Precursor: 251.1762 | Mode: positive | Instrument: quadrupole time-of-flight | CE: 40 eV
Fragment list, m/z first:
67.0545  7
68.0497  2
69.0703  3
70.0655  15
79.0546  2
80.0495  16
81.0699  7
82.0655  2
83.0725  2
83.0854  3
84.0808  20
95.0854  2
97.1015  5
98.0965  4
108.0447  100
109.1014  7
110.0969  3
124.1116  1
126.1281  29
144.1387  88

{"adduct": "[M+H]+", "precursor_ion": "C14H23N2O2+", "fragments": "144.1387 C8H18NO+; 126.1281 C8H16N+; 108.0447 C6H6NO+", "diagnostic_ions": "70.0655 = pyrrolinium (proline/pyrrolidine immonium)", "formula": "C14H22N2O2", "rdbe": "5", "smiles": "Cc1cc[nH]c1C(=O)N1CCC(CO)(C(C)C)C1", "name": "[1-(3-methyl-1H-pyrrole-2-carbonyl)-3-(propan-2-yl)pyrrolidin-3-yl]methanol"}
